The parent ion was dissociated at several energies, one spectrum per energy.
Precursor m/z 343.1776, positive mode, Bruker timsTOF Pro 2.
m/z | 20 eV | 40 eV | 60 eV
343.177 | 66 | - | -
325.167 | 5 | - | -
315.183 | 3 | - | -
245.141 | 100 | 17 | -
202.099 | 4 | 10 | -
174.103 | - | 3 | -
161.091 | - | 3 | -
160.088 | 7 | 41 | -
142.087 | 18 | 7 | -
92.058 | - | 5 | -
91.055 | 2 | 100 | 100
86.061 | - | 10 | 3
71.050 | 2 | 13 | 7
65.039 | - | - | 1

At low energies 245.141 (C13H17N4O+) dominates the spectrum; 91.055 (C7H7+) does so at high energies.
Question: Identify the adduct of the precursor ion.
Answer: [M+H]+
Question: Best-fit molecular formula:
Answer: C18H22N4O3
Question: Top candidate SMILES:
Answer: O=C(C1CCCO1)N1CCOCC1c1ncn(Cc2ccccc2)n1
